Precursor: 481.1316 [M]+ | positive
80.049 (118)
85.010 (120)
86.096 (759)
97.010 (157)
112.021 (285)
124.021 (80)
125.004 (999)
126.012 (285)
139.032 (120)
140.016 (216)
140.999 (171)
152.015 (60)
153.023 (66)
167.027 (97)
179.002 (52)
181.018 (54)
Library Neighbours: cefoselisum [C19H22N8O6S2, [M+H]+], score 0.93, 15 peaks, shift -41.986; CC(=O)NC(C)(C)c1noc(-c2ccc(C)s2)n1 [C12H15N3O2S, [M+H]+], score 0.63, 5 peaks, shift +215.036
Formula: C19H25N6O5S2+
Smiles: CON=C(C(=O)NC1C(=O)N2C(C(=O)O)=C(C[N+]3(C)CCCC3)CSC12)c1csc(N)n1
Name: cefepime
Instrument: Orbitrap ID-X
Collision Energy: NCE 60%
